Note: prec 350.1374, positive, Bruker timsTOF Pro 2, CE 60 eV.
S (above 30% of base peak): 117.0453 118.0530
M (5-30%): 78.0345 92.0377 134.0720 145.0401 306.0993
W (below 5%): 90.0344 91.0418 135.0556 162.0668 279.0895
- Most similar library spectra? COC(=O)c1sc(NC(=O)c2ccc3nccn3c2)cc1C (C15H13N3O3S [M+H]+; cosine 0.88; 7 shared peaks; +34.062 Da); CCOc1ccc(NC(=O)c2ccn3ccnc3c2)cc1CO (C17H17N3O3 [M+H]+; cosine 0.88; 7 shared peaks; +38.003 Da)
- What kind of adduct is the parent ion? [M+H]+
- What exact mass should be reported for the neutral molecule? 349.1287
- Best-fit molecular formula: C17H15N7O2
- For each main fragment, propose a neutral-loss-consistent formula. 145.0401 C8H5N2O+; 134.0720 C7H8N3+; 118.0530 C7H6N2+; 117.0453 C7H5N2+; 90.0344 C6H4N+
- Annotation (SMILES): COc1ccc(NC(=O)c2ccc3nccn3c2)cc1-n1nnnc1C
